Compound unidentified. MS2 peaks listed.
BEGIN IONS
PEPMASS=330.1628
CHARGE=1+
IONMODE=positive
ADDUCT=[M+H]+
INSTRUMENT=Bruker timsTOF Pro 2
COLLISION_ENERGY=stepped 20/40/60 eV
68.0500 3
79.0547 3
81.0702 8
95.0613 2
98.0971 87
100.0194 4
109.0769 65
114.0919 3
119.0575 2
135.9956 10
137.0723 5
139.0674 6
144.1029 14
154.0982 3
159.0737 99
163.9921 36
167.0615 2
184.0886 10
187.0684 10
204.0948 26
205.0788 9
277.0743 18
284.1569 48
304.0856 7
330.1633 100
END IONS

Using [M+H]+, the arithmetic 330.1628 - 1.0073 gives 329.1555 Da for M.
Entry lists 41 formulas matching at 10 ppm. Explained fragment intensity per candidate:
C16H25FNO3P -0.3 ppm, 95%
C15H21F2N3O3 +1.3 ppm, 95%
C10H19N9O4 -1.4 ppm, 83%
C9H22F2N7O2P +4.4 ppm, 83%
C8H18F3N9O2 +6.0 ppm, 81%
Rather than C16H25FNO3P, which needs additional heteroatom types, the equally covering C15H21F2N3O3 is selected (+1.3 ppm, RDBE 6).
The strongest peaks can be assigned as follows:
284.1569 C14H20F2N3O+, loss of formic acid (or H2O + CO) (CH2O2)
204.0948 C8H12F2N3O+, loss of C7H10O2
187.0684 C8H9F2N2O+, loss of C7H13NO2
184.0886 C8H11FN3O+, loss of C7H11FO2
159.0737 C7H9F2N2+, loss of C8H13NO3
144.1029 C7H14NO2+, loss of C8H8F2N2O
98.0971 C6H12N+, loss of C9H10F2N2O3
With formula C15H21F2N3O3, the structure that explains the spectrum is Cc1nn(C(F)F)c(C)c1CC(=O)NC1(C(=O)O)CCCCC1.
